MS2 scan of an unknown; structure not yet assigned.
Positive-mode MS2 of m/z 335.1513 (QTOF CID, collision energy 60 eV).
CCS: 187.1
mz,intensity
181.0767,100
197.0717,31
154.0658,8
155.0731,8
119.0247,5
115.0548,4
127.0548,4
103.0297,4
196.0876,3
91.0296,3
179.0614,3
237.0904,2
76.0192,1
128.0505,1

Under [M+H]+, neutral M equals 335.1513 - 1.0073 = 334.1440 Da.
formula_candidates=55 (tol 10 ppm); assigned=C19H18N4O2; error=+3.1 ppm; rdbe=13
Peak-by-peak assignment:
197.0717 C12H9N2O+, loss of C7H10N2O
155.0731 C11H9N+, loss of C8H10N3O2
154.0658 C11H8N+, loss of C8H11N3O2
119.0247 C6H3N2O+, loss of C13H16N2O
103.0297 C6H3N2+, loss of C13H16N2O2
Explained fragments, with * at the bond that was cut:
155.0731 *c1ccc(-c2ccccc2)nc1
154.0658 *c1ccc(-c2ccccc2)nc1
We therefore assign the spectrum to CC1(c2nc(-c3ccc(-c4ccccc4)nc3)no2)CCNC(=O)C1, a compound of formula C19H18N4O2.
